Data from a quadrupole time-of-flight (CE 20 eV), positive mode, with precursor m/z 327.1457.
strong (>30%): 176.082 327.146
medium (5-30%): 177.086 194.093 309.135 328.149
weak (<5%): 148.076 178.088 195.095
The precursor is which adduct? [M+H]+. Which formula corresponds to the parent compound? C17H18N4O3. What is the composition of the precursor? C17H19N4O3+. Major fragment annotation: 309.135 C17H17N4O2+; 176.082 C9H10N3O+. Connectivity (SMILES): N(C(=O)c1ccc(N2CCCC2)nn1)c1ccccc1CC(=O)O.
